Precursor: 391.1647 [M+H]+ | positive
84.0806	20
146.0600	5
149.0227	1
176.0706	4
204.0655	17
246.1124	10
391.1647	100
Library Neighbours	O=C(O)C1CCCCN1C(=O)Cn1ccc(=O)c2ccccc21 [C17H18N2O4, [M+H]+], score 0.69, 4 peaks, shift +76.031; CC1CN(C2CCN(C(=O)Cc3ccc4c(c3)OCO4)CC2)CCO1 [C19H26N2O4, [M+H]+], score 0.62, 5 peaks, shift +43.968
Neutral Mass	390.1580
Formula	C23H22N2O4
Fragments	246.1124 C14H16NO3+, 204.0655 C11H10NO3+, 176.0706 C10H10NO2+, 146.0600 C9H8NO+, 84.0806 C5H10N+
Smiles	c1(CC(=O)N2CCC(Oc3cccc4cccnc34)CC2)ccc2c(c1)OCO2
Instrument	Orbitrap ID-X
Collision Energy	20% (normalized)
